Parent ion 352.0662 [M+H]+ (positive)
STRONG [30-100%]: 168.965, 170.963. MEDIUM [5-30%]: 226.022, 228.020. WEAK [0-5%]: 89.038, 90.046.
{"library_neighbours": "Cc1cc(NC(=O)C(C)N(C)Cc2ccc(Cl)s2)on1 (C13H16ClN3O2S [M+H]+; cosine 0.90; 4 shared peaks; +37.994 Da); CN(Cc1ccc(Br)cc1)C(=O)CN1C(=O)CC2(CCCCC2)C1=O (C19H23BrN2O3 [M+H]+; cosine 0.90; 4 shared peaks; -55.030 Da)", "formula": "C15H18BrN3O2", "precursor_ion": "C15H19BrN3O2+", "rdbe": "8", "groups": "amide, tertiary amine, benzene ring, aryl bromide", "smiles": "Cc1cc(NC(=O)C(C)N(C)Cc2ccccc2Br)on1", "instrument": "Bruker timsTOF Pro 2", "collision_energy": "40 eV", "ccs": "170.3"}
